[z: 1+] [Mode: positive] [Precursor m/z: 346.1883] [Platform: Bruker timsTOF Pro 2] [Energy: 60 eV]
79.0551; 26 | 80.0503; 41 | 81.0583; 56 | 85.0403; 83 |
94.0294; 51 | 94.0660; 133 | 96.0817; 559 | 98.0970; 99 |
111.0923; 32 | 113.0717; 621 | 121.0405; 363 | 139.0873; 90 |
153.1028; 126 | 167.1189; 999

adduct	[M+H]+
formula	C17H23N5O3
fragments	167.1189 C9H15N2O+, 113.0717 C5H9N2O+, 96.0817 C6H10N+
smiles	CCN1CCN(C2CCN(Cc3nc(-c4ccoc4)no3)CC2)C1=O
